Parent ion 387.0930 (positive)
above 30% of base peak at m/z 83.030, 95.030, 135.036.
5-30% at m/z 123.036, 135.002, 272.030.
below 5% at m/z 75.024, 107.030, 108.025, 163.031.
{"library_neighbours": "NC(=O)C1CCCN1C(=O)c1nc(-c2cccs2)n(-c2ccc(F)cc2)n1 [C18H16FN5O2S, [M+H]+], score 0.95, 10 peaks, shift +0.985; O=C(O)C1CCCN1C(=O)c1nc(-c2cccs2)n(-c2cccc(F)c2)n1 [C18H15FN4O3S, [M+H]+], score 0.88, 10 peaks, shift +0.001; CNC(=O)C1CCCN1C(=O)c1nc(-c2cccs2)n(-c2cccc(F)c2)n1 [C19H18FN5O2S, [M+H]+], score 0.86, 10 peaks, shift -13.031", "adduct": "[M+H]+", "formula": "C18H15FN4O3S", "fragments": "272.030 C13H7FN3OS+; 95.030 C6H4F+", "name": "(2R)-1-[1-(4-fluorophenyl)-5-(thiophen-2-yl)-1H-1,2,4-triazole-3-carbonyl]pyrrolidine-2-carboxylic acid", "smiles": "O=C(O)C1CCCN1C(=O)c1nc(-c2cccs2)n(-c2ccc(F)cc2)n1", "instrument": "Bruker timsTOF Pro 2", "collision_energy": "60 eV", "ccs": "187.1"}
